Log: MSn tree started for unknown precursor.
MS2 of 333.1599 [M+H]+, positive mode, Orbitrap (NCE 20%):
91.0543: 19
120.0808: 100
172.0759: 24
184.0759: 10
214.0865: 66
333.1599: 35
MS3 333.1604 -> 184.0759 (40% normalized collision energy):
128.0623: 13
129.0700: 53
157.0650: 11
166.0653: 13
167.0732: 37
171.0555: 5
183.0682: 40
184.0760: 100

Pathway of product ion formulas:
C21H21N2O2+ -(C9H11NO)-> C12H10NO+
FORMULA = C21H20N2O2
CLASS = Organoheterocyclic compounds / Benzoxazines
SMILES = c12c(NC(C)=O)cccc1ccc1c2CN(Cc2ccccc2)CO1
